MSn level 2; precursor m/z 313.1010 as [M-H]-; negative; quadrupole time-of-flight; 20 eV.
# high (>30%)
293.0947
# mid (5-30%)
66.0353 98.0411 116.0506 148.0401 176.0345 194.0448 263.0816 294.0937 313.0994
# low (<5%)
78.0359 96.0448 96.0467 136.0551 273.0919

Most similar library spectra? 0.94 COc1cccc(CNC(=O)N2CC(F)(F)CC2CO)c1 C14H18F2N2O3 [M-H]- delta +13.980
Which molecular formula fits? C14H16F2N2O4
Which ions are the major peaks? 293.0947 C14H14FN2O4-; 98.0411 C5H5FN-; 66.0353 C4H4N-
In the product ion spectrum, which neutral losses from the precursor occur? FH (hydrogen fluoride) to 293.0947
Count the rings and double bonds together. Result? 7
What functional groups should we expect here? alcohol; urea; benzene ring; pyrrolidine
Write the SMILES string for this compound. O=C(NCc1ccc2c(c1)OCO2)N1CC(F)(F)CC1CO
